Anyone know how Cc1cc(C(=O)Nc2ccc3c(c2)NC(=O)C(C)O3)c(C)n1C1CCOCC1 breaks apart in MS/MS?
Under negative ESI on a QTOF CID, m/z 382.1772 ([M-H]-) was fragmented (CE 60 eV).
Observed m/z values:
94.0294 (103), 94.0671 (236), 120.0821 (271), 121.0411 (999), 122.0484 (333), 132.0329 (676), 148.0272 (123), 148.0649 (990), 148.1133 (146), 149.0346 (263), 159.0199 (484), 161.0344 (143), 175.0135 (209), 175.0509 (418), 176.0592 (379), 227.0823 (190)
CCS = 189.8
